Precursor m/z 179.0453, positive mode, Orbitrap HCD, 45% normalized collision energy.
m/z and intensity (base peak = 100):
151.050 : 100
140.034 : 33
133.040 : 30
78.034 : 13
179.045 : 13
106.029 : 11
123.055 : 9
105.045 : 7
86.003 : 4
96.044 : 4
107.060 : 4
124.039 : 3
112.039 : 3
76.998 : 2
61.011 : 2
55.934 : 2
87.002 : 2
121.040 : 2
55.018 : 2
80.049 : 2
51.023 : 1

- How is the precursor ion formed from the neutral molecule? [M+H]+
- Ion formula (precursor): C8H7N2O3+
- Annotated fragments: 151.050 C7H7N2O2+, 133.040 C7H5N2O+, 107.060 C6H7N2+, 105.045 C6H5N2+
- So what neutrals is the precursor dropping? CO (carbon monoxide) to 151.050, CH2O2 (formic acid (or H2O + CO)) to 133.040
- Molecular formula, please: C8H6N2O3
- Structure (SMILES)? O=C(O)c1ccc2nc(O)cn2c1
